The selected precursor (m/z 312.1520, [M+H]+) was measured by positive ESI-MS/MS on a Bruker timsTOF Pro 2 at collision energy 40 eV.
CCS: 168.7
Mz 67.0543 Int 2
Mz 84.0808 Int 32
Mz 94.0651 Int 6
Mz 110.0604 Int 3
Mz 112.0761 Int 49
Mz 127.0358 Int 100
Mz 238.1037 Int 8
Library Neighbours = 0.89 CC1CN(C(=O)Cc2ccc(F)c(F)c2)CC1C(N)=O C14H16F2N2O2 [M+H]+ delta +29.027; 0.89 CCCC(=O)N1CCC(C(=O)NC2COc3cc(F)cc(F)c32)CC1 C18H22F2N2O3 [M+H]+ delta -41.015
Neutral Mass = 311.1445
Formula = C15H19F2N3O2
Fragments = 238.1037 C13H14F2NO+, 127.0358 C7H5F2+, 112.0761 C6H10NO+, 94.0651 C6H8N+, 84.0808 C5H10N+
Smiles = CNC(=O)N1CCC(C(=O)NCc2ccc(F)cc2F)CC1
